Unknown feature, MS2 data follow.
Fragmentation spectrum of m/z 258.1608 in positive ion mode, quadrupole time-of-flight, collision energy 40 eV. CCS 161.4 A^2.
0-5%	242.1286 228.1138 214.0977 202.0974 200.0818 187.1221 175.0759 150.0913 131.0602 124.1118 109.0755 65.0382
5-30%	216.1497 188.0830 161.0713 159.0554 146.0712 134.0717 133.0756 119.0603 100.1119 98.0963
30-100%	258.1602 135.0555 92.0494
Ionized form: [M+H]+
Precursor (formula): C15H20N3O+
Lost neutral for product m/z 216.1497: C2H2O
Formula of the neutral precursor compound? C15H19N3O
DBE: 8
Which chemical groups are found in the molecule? aniline nitrogen; pyridine; piperidine; pyrimidine
Compound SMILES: Cc1ccc2nc(N3CCC(C)CC3)cc(=O)n2c1
